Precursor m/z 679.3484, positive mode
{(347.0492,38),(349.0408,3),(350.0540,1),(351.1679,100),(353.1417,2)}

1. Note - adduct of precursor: [2M+Na]+
2. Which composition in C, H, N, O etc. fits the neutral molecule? C19H24N2O3
3. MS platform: Bruker timsTOF Pro 2
4. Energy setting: 40 eV
5. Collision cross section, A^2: 248.5
